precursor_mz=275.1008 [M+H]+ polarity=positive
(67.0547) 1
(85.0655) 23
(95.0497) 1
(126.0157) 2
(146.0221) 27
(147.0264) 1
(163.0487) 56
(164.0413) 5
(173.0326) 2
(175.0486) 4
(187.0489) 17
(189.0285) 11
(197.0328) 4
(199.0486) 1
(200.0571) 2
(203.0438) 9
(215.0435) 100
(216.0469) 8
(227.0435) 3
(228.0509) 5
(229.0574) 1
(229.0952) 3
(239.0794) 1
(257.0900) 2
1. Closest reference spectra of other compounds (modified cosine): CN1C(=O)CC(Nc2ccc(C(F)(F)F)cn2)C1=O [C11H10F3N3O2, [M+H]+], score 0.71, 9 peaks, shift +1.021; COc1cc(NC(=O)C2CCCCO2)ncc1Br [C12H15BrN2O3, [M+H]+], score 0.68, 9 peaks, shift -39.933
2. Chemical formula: C12H13F3N2O2
3. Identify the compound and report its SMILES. CC1CCC(C(=O)Nc2cc(C(F)(F)F)ccn2)O1
4. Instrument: Bruker timsTOF Pro 2
5. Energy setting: 40 eV
6. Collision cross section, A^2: 156.7
